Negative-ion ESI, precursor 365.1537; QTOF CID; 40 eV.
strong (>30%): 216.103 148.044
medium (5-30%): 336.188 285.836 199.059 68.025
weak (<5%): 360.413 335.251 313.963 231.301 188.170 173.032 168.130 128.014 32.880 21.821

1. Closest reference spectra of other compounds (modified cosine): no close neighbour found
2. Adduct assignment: [M-H]-
3. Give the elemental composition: C18H26N2O4S
4. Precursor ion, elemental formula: C18H25N2O4S-
5. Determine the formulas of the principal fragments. 216.103 C13H14NO2-, 148.044 C5H10NO2S-, 128.014 C8H2NO-, 68.025 C4H4O-
6. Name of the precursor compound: N-cyclopentyl-1-[2-(3-hydroxyphenyl)acetyl]piperidine-3-sulfonamide
7. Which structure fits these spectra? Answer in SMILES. O=C(Cc1cccc(O)c1)N1CCCC(S(=O)(=O)NC2CCCC2)C1
